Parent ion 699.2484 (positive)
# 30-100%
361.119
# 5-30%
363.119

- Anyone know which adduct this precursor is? [2M+Na]+
- Empirical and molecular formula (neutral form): C16H22N2O4S
- MS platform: Bruker timsTOF Pro 2
- Which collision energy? 20/40/60 eV combined
- Collision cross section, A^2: 245.4
